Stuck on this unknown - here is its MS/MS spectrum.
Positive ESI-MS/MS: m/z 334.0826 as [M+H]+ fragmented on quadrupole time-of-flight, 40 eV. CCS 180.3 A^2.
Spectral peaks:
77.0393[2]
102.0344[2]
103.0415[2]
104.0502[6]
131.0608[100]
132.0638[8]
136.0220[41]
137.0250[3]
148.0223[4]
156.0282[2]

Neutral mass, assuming [M+H]+: 334.0826 - 1.0073 = 333.0753 Da.
Taking C16H13F2N3OS from the 80 candidates at 10 ppm (+1.8 ppm error, RDBE 11).
Working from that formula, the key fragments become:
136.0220 C7H6NS+, loss of C9H8F2N2O
131.0608 C8H7N2+, loss of C8H7F2NOS
Which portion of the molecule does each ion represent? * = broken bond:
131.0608 *CNc1cccc(C#N)c1
The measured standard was 2-[(3-cyanophenyl)amino]-N-{2-[(difluoromethyl)sulfanyl]phenyl}acetamide (C16H13F2N3OS), SMILES N#Cc1cccc(NCC(=O)Nc2ccccc2SC(F)F)c1.
